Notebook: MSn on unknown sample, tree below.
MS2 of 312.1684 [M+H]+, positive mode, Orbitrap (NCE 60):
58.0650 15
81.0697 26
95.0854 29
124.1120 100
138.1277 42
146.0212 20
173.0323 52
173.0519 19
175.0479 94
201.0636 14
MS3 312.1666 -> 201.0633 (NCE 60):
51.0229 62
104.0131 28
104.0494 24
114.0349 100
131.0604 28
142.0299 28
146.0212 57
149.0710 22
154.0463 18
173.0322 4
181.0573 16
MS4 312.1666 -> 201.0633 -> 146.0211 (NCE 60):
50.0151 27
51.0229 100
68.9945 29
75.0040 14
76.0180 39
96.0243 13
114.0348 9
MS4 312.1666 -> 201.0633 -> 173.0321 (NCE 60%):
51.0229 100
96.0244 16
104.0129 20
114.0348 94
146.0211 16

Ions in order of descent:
C16H21F3N3+ -(C7H13N)-> C9H8F3N2+ -(C3H5N)-> C6H3F3N+
C16H21F3N3+ -(C7H13N)-> C9H8F3N2+ -(C2H4)-> C7H4F3N2+
1. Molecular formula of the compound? C16H20F3N3
2. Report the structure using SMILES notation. FC(F)(F)c1cc(N2CC(N3CC4CCCC4C3)C2)ccn1
